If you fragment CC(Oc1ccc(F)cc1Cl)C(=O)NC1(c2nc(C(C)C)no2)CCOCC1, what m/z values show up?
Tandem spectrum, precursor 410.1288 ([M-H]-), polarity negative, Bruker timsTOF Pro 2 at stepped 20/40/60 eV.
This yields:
high | 144.986 / 410.129
mid | 109.010
low | 198.996
CCS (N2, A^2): 193.8
